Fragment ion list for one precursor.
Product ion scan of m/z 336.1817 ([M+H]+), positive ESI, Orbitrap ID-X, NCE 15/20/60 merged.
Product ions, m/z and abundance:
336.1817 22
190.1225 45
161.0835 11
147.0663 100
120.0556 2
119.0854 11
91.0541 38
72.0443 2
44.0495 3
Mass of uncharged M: 335.1746
Calculated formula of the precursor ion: C19H22N5O+
What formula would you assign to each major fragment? 190.1225 C12H16NO+, 147.0663 C7H7N4+, 91.0541 C7H7+
Interpret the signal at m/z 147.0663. C7H7N4+
What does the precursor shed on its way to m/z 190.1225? C7H6N4
Diagnostic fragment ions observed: 91.0541 = benzyl/tropylium
What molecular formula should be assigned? C19H21N5O
IHD? 12
Functional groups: amide, benzene ring, imidazole, pyrimidine
Deduced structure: CCC(C(=O)NCCn1ccnc1-c1ncccn1)c1ccccc1
